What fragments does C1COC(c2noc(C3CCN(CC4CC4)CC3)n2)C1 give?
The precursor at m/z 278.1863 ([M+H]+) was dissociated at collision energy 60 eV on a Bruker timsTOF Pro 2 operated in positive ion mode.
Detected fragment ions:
# Small
91.053 [C7H7+],132.081,136.113 [C9H14N+]
# Medium
67.054 [C5H7+],68.049 [C4H6N+],77.038 [C6H5+],78.035,79.054 [C6H7+],80.050 [C5H6N+],82.065 [C5H8N+],84.044,93.057,96.081 [C6H10N+],106.064,108.082 [C7H10N+],124.074
# Large
71.049 [C4H7O+],84.081 [C5H10N+],94.065 [C6H8N+],112.076
